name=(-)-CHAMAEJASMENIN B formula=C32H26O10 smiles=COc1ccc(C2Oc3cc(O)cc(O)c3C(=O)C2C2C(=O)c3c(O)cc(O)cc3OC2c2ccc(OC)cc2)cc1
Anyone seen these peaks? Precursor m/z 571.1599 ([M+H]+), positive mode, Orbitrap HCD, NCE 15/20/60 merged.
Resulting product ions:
mz <- c(153.018, 121.065, 247.097, 229.087, 245.081, 419.152, 289.108, 445.130, 227.107, 391.141, 313.108, 259.097)
i <- c(1000, 251, 134, 70, 54, 50, 46, 39, 36, 34, 32, 23)
ion <- c("C7H5O4+", "C8H9O+", "C14H15O4+", "C14H13O3+", "C14H13O4+", "C25H23O6+", "C16H17O5+", "C26H21O7+", "C15H15O2+", NA, "C18H17O5+", "C15H15O4+")
